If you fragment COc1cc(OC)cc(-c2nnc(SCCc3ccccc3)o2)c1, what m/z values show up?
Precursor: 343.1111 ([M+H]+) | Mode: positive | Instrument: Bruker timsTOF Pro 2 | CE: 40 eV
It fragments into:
**30-100%** 105.070
**5-30%** 103.055 79.055 77.039
Ion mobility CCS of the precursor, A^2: 181.4
